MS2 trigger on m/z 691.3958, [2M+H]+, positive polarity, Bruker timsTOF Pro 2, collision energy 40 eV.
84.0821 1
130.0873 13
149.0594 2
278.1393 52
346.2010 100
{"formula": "C20H27NO4", "precursor_ion": "C40H55N2O8+", "fragments": "346.2010 C20H28NO4+; 278.1393 C15H20NO4+; 130.0873 C6H12NO2+", "groups": "carboxylic acid; amide; benzene ring; pyrrolidine", "smiles": "CC1(C(=O)O)CCN(C(=O)CCc2cccc(OC3CCCC3)c2)C1"}
